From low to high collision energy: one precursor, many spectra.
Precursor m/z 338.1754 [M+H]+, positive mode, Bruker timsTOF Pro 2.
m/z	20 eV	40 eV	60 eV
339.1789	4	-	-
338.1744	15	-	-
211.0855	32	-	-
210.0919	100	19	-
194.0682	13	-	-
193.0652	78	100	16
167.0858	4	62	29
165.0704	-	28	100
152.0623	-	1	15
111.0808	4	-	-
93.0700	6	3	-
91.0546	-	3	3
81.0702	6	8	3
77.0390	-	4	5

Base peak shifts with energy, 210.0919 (C14H12NO+) first, then 165.0704 (C13H9+) at the top of the ramp.
Question: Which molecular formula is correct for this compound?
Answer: C21H23NO3
Question: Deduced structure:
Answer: O=C(NC1(CCO)CCOCC1)c1ccc2c(c1)Cc1ccccc1-2
Question: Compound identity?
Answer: N-[4-(2-hydroxyethyl)oxan-4-yl]-9H-fluorene-2-carboxamide
